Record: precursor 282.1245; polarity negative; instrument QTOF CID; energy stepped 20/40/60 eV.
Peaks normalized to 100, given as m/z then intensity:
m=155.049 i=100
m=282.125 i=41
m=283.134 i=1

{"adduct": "[M-H]-", "neutral_mass": "283.1321", "precursor_ion": "C16H16N3O2-", "formula": "C16H17N3O2", "rdbe": "10", "groups": "benzene ring, indole", "smiles": "c1c(-c2noc(C3CC(OCC)C3)n2)ccc2[nH]ccc12"}
